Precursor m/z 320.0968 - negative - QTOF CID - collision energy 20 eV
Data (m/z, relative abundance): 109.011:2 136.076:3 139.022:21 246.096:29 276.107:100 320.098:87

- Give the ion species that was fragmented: [M-H]-
- What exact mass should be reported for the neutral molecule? 321.1035
- Precursor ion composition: C16H18NO4S-
- For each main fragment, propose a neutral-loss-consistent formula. 276.107 C15H18NO2S-, 246.096 C14H16NOS-, 139.022 C7H7OS-
- The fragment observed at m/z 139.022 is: C7H7OS-
- Neutral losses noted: CO2 (carbon dioxide) to 276.107
- What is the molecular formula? C16H19NO4S
- Index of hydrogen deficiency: 8
- functional_groups: carboxylic acid, amide, pyrrolidine, thiophene
- Output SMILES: O=C(O)C1C2CCCC2CN1C(=O)c1cc2c(s1)CCOC2
